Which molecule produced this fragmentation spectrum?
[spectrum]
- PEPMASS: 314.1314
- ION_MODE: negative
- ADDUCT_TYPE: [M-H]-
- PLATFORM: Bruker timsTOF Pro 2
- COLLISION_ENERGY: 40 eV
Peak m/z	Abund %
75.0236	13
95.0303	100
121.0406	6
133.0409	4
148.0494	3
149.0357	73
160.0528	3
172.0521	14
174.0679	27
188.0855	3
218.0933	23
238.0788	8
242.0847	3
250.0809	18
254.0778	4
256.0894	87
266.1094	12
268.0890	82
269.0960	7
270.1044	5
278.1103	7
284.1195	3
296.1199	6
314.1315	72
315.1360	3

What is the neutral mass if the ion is [M-H]-? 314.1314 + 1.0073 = 315.1387 Da.
Formula: C17H18FN3O2, +1.2 ppm, RDBE 10 (one of 34 candidates at 10 ppm).
Breaking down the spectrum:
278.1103 C17H13FN3-, loss of two waters (H4O2)
268.0890 C15H11FN3O-, loss of C2H6O
266.1094 C16H13FN3-, loss of CH4O2
256.0894 C14H11FN3O-, loss of C3H6O
238.0788 C14H9FN3-, loss of C3H8O2
218.0933 C11H12N3O2-, loss of C6H5F
172.0521 C9H6N3O-, loss of C8H11FO
95.0303 C6H4F-, loss of C11H13N3O2
75.0236 C6H3-, loss of C11H14FN3O2
Annotation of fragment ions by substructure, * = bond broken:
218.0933 *C(=O)Nc1ccc(N2CCOCC2)nc1C
95.0303 *c1cccc(F)c1
75.0236 *c1cccc(*)c1
The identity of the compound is Cc1nc(N2CCOCC2)ccc1NC(=O)c1cccc(F)c1, formula C17H18FN3O2.
